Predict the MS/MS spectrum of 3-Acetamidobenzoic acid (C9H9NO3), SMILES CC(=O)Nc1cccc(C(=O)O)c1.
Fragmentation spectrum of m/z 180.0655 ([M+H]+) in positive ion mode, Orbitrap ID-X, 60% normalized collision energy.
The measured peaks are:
STRONG | 95.0487 [C6H7O+]	94.0647 [C6H8N+]	65.0382	43.0177 [C2H3O+]
MEDIUM | 120.0439 [C7H6NO+]	110.0597 [C6H8NO+]	93.0569 [C6H7N+]	92.0491 [C6H6N+]	79.0538 [C6H7+]	77.0382 [C6H5+]	53.0383	51.0226
WEAK | 106.0647 [C7H8N+]
